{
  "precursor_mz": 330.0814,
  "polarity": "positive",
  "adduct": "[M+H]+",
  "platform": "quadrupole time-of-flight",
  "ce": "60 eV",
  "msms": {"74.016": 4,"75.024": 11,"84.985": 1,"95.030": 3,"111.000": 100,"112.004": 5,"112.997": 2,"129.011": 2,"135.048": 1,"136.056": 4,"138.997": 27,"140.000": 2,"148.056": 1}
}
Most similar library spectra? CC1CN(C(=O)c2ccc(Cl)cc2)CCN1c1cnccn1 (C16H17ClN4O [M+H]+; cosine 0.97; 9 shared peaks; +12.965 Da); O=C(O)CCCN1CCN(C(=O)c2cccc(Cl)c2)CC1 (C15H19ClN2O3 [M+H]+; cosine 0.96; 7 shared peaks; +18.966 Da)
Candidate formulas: C18H11N5S (+1.8 ppm), C17H13ClFN3O (+3.1 ppm), C16H13FN3O2P (+3.6 ppm), C9H16F5NO4S (+6.4 ppm); 71 CHNOPSFCl formulas within 10 ppm
Elemental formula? C17H13ClFN3O
Formula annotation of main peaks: 111.000 C6H4Cl+
Assigned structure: Cc1c(NC(=O)c2cccc(Cl)c2)cnn1-c1ccccc1F
